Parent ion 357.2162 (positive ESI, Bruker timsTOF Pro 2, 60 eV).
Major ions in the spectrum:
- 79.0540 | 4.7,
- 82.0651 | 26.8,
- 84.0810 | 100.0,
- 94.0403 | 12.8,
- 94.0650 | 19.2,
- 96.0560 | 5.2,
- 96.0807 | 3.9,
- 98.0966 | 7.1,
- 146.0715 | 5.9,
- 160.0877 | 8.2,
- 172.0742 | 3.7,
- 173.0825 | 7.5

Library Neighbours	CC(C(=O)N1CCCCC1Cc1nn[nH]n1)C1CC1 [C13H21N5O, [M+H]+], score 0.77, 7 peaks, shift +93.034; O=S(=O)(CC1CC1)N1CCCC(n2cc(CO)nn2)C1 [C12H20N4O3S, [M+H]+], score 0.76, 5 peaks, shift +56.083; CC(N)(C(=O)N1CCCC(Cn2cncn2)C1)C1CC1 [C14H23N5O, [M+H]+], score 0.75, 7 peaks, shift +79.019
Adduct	[M+H]+
Candidate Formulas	C13H32N4O5S (-1.2 ppm), C14H33FN4OS2 (+2.6 ppm), C17H24N8O (+4.5 ppm); 38 CHNOPSFCl formulas within 10 ppm
Formula	C17H24N8O
Smiles	CN1CCCC(N2CC3CN(c4nccn5nnnc45)CC3(C)C2)C1=O
